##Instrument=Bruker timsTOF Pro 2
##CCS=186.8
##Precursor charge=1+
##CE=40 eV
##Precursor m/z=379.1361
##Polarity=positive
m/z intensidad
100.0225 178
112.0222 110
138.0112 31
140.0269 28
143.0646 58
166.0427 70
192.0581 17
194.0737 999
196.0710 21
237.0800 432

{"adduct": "[M+H]+", "formula": "C18H23ClN4OS", "groups": "aniline nitrogen; urea; benzene ring; piperidine; thiazole; aryl chloride", "smiles": "Cc1csc(CN(C)C(=O)NC2CCCN(c3ccccc3Cl)C2)n1", "name": "1-[1-(2-chlorophenyl)piperidin-3-yl]-3-methyl-3-[(4-methyl-1,3-thiazol-2-yl)methyl]urea"}
